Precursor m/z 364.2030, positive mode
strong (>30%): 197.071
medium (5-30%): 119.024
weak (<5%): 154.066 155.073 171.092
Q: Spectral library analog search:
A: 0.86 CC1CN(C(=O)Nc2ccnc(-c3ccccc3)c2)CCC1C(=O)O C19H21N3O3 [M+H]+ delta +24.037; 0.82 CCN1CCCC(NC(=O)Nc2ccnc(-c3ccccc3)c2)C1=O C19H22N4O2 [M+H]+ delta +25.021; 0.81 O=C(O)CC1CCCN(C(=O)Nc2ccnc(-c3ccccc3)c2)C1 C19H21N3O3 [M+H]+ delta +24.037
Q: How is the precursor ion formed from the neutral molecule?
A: [M+H]+
Q: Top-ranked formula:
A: C22H25N3O2
Q: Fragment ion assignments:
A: 197.071 C12H9N2O+, 155.073 C11H9N+, 119.024 C6H3N2O+
Q: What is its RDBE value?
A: 12
Q: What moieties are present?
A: urea; benzene ring; pyridine
Q: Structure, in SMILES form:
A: O=C(Nc1ccnc(-c2ccccc2)c1)N1CC2(CCOCC2)C1C1CC1
Q: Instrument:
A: Bruker timsTOF Pro 2
Q: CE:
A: 60 eV
Q: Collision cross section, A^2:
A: 194.5
